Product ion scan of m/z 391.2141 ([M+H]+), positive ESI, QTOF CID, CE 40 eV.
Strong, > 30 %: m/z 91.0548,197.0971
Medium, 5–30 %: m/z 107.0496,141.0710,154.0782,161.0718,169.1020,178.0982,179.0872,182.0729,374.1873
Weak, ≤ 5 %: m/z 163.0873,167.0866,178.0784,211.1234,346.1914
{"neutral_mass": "390.2056", "precursor_ion": "C23H27N4O2+", "fragments": "197.0971 C14H13O+; 141.0710 C11H9+; 91.0548 C7H7+", "diagnostic_ions": "91.0548 = benzyl/tropylium", "formula": "C23H26N4O2", "rdbe": "13", "groups": "amide, secondary amine, benzene ring, pyrazole", "smiles": "NC(=O)c1cnn2c1CC(CNCc1cccc(OCc3ccccc3)c1)CC2"}
